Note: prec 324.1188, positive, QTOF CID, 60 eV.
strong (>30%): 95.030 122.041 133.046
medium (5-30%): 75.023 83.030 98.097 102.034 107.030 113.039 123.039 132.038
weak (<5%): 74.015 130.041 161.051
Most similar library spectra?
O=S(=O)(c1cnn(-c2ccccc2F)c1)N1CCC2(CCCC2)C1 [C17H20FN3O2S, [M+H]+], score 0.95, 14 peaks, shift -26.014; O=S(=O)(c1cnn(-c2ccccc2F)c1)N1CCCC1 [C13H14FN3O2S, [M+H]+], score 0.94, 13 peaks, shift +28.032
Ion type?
[M+H]+
Candidate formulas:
C12H19F2N3O3S (0.0 ppm), C15H18FN3O2S (+3.6 ppm), C11H22Cl2F3N3 (-8.6 ppm); 57 CHNOPSFCl formulas within 10 ppm
MolecularFormula:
C15H18FN3O2S
Rings/DBs:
8
Which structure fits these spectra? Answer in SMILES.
CCC1CCN(S(=O)(=O)c2cnn(-c3ccccc3F)c2)C1
